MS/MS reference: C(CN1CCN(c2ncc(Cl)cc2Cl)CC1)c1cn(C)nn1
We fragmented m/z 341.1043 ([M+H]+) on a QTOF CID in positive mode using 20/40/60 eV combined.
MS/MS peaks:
Strong, over 30% at m/z 341.105 [C14H19Cl2N6+] 188.999 [C7H7Cl2N2+] 244.041 [C10H12Cl2N3+].
Medium, 5 to 30% at m/z 215.014 [C9H9Cl2N2+] 82.066 [C5H8N+] 229.017 [C9H9Cl2N3+] 145.956 [C5H2Cl2N+] 186.983 [C7H5Cl2N2+] 213.994 [C8H6Cl2N3+] 200.999 [C8H7Cl2N2+].
Weak, up to 5% at m/z 84.082 [C5H10N+] 172.967 [C6H3Cl2N2+] 98.084 [C5H10N2+] 174.983 [C6H5Cl2N2+] 162.983 [C5H5Cl2N2+] 153.022 [C7H6ClN2+] 212.999 [C9H7Cl2N2+] 313.099 161.988.
